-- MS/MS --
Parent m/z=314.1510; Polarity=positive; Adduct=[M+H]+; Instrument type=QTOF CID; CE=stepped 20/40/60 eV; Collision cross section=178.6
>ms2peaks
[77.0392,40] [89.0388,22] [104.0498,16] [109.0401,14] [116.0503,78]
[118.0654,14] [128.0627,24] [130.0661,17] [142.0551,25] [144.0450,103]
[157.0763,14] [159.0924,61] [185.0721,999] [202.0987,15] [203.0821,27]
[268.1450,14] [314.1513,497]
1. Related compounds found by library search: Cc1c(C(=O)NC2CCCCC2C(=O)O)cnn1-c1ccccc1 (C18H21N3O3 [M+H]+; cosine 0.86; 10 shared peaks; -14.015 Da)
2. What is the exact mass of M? 313.1426
3. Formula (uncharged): C17H19N3O3
4. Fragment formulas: 185.0721 C11H9N2O+; 159.0924 C10H11N2+; 77.0392 C6H5+
5. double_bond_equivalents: 10
6. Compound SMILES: Cc1nn(-c2ccccc2)cc1C(=O)NC1CCC(C(=O)O)C1
